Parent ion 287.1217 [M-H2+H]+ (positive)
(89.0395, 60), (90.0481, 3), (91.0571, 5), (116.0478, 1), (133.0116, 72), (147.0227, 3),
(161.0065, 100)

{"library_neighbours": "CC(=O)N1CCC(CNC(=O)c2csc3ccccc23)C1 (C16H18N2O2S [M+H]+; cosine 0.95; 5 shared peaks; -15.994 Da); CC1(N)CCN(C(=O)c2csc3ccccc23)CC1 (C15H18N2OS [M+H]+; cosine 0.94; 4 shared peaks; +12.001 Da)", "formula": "C16H20N2OS", "smiles": "CC(CNC(=O)c1cc2ccccc2s1)N1CCCC1", "instrument": "Bruker timsTOF Pro 2", "collision_energy": "60 eV", "ccs": "166.0"}
